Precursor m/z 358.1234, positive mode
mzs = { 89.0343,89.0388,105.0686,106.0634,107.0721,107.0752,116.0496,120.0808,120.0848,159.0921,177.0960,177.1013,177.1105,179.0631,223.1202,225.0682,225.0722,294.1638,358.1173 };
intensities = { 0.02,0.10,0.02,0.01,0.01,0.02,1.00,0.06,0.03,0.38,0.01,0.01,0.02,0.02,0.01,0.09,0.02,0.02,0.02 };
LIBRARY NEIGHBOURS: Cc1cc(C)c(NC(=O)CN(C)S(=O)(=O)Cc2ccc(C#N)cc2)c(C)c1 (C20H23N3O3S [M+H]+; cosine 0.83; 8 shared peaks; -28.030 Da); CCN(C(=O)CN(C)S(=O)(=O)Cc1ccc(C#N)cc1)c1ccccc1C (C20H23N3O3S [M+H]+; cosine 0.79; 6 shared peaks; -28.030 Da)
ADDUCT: [M+H]+
CANDIDATE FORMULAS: C15H20FN3O4S (+0.8 ppm), C18H19N3O3S (+4.0 ppm), C21H15F4N (+5.8 ppm), C10H23N5O5S2 (+5.8 ppm), C15H20F5NOS (-6.9 ppm); 82 CHNOPSFCl formulas within 10 ppm
FORMULA: C18H19N3O3S
PRECURSOR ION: C18H20N3O3S+
FRAGMENTS: 159.0921 C10H11N2+; 116.0496 C8H6N+; 89.0388 C7H5+
SMILES: N#Cc1ccc(CS(=O)(=O)N(C)CC(=O)Nc2ccccc2C)cc1
NAME: 2-[N-methyl(4-cyanophenyl)methanesulfonamido]-N-(2-methylphenyl)acetamide
INSTRUMENT: Bruker timsTOF Pro 2
COLLISION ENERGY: 20/40/60 eV combined
CCS: 184.6
